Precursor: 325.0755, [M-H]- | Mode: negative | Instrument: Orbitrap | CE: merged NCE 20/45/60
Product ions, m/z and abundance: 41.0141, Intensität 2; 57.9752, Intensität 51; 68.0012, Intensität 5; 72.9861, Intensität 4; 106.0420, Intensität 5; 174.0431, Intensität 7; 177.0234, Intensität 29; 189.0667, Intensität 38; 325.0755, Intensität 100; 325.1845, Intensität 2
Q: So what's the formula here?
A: C16H14N4O2S
Q: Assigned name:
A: EiM08-38386
Q: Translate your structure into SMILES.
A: COc1ccc(CC(=O)Nc2nnc(-c3cccnc3)s2)cc1
